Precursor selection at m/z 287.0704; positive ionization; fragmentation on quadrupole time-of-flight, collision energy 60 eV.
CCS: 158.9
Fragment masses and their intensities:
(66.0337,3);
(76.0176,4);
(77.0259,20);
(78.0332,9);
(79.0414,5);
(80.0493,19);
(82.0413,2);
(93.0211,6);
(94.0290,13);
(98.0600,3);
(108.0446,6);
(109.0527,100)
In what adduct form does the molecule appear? [M+H]+
Deduce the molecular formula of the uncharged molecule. C11H14N2O5S
Which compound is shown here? 2-[N-(prop-2-en-1-yl)-6-methoxypyridine-3-sulfonamido]acetic acid
Top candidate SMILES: c1cc(OC)ncc1S(=O)(=O)N(CC=C)CC(=O)O
